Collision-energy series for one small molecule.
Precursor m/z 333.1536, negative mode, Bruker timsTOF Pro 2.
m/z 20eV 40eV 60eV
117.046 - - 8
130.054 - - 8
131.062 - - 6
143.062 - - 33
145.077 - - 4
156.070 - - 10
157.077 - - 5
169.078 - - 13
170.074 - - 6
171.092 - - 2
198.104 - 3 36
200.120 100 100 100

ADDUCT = [M-H]-
FRAGMENTS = 200.120 C12H14N3-, 198.104 C12H12N3-, 169.078 C11H9N2-, 156.070 C10H8N2-, 143.062 C6H8FN2O-
FORMULA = C17H20F2N4O
SMILES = C1CC(c2nc3ccccc3[nH]2)CCN1C(=O)NC1CC(F)(F)C1
NAME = 4-(1H-1,3-benzodiazol-2-yl)-N-(3,3-difluorocyclobutyl)piperidine-1-carboxamide
